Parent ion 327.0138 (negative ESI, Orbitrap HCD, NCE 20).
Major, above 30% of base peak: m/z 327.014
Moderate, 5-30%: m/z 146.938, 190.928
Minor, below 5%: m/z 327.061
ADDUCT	[M-H]-
FORMULA	C16H13BrN2O
